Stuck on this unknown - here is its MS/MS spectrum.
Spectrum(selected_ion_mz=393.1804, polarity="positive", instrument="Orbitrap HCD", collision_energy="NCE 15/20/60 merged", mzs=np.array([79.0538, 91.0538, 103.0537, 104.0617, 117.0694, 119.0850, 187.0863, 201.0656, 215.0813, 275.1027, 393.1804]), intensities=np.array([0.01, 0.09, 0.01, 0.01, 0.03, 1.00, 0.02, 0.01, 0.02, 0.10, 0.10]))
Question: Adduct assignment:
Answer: [M+H]+
Question: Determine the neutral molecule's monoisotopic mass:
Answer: 392.1736
Question: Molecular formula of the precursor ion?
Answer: C23H25N2O4+
Question: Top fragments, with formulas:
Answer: 275.1027 C14H15N2O4+, 119.0850 C9H11+, 91.0538 C7H7+
Question: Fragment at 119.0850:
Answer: C9H11+
Question: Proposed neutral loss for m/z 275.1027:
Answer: C9H10
Question: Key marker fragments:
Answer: 91.0538 = benzyl/tropylium
Question: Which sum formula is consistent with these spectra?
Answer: C23H24N2O4
Question: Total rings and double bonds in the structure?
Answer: 13
Question: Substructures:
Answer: ester, benzene ring
Question: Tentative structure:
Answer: CCOC(=O)c1nn(-c2ccccc2C)c(=O)cc1OCc1cc(C)ccc1C
